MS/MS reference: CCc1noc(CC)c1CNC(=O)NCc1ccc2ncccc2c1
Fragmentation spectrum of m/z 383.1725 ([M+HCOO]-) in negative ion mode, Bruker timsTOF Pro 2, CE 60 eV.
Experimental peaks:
peak_mz:
128.050 158.080 157.072 94.029 98.060 157.076 155.060 182.075
I(rel):
100 30 23 21 20 15 14 11
ion:
[C9H6N-] - - [C5H4NO-] [C5H8NO-] [C10H9N2-] [C10H7N2-] -
Collision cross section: 206.4
